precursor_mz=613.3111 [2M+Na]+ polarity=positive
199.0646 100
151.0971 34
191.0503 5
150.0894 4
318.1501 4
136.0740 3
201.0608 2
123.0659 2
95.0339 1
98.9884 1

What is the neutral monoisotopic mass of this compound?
295.1606
Best-fit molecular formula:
C16H25NO2S
Annotated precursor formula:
C32H50N2NaO4S2+
Index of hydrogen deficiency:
5
Top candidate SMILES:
Cc1ccc(C)c(CS(=O)C(C)C(=O)NC(C)(C)C)c1
Chemical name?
N-tert-butyl-2-[(2,5-dimethylphenyl)methanesulfinyl]propanamide
Instrument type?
Bruker timsTOF Pro 2
Collision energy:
60 eV
Collision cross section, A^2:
252.5
